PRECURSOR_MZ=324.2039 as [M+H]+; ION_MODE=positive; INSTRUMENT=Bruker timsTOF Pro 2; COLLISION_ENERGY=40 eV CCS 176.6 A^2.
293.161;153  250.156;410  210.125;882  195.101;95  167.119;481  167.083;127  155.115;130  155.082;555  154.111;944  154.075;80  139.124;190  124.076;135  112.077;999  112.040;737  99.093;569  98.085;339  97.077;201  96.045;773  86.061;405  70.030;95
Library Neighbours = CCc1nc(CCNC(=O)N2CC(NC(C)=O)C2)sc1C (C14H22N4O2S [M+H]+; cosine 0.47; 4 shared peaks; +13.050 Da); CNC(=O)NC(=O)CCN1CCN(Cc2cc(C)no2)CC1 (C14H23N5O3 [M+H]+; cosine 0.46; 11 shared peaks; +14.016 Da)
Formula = C15H25N5O3
Groups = amide; imide; tertiary amine; urea; piperazine
Smiles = CNC(=O)NC(=O)CCCN1CCN(Cc2cc(C)no2)CC1
